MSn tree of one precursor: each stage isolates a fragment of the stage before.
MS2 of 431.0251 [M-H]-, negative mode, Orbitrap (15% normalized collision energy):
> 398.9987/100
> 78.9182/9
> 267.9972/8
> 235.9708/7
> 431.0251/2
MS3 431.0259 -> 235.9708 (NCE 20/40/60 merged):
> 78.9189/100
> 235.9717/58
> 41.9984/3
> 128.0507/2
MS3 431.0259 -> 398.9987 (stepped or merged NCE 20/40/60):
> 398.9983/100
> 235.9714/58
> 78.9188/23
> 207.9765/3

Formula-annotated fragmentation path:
C19H16BrN2O5- -(C9H9NO4)-> C10H7BrNO-
C19H16BrN2O5- -(CH4O)-> C18H12BrN2O4-
Question: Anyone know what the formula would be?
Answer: C19H17BrN2O5
Question: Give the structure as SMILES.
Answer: C1Oc2ccc(NC(=O)C3c4cc(Br)ccc4CCN3C(=O)OC)cc2O1
